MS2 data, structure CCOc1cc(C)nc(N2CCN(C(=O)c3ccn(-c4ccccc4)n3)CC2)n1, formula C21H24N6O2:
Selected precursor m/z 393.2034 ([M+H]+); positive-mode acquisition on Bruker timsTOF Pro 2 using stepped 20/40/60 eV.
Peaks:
89.0390 2
116.0497 14
142.0529 6 C9H6N2+
152.0822 3 C7H10N3O+
170.0715 9 C10H8N3+
171.0557 100 C10H7N2O+
214.0979 10 C12H12N3O+
393.2046 68 C21H25N6O2+
